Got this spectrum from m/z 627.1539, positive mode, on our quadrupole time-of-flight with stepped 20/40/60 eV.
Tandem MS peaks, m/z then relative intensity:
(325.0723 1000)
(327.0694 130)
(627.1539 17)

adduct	[2M+Na]+
formula	C16H15ClN2O2
